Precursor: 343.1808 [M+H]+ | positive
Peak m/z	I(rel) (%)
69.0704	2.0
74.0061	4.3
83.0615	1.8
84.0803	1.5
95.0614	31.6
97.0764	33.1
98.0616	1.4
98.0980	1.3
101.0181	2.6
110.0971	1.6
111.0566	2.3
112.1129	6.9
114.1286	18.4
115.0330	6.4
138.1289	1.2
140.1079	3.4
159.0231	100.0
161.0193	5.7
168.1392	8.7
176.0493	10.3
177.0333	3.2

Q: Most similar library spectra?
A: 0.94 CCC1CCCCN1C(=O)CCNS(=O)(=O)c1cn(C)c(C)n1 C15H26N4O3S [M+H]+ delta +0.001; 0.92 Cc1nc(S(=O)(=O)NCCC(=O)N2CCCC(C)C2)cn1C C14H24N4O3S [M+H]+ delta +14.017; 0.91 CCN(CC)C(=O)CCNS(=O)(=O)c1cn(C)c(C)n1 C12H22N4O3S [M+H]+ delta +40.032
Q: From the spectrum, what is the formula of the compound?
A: C15H26N4O3S
Q: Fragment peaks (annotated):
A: 168.1392 C10H18NO+; 140.1079 C8H14NO+; 115.0330 C4H7N2S+; 114.1286 C7H16N+; 112.1129 C7H14N+; 97.0764 C5H9N2+; 95.0614 C5H7N2+
Q: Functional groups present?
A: amide; sulfonamide; imidazole; long alkyl chain
Q: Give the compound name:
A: N-[3-(azocan-1-yl)-3-oxopropyl]-1,2-dimethyl-1H-imidazole-4-sulfonamide
Q: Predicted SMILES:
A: Cc1nc(S(=O)(=O)NCCC(=O)N2CCCCCCC2)cn1C
Q: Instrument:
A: Bruker timsTOF Pro 2
Q: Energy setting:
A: 60 eV
Q: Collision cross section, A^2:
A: 180.7
